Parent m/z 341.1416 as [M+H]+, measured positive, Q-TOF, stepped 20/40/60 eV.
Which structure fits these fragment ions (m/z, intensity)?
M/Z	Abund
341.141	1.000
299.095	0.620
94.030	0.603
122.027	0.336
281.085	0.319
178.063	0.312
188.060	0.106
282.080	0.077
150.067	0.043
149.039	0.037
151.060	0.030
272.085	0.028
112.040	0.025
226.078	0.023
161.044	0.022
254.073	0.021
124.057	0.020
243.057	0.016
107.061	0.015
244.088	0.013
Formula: C18H17FN4O2
Smiles: CC(C)Oc1cccc(C(=O)Nc2cnn(-c3ccccc3F)c2)n1
Name: N-[1-(2-fluorophenyl)-1H-pyrazol-4-yl]-6-(propan-2-yloxy)pyridine-2-carboxamide
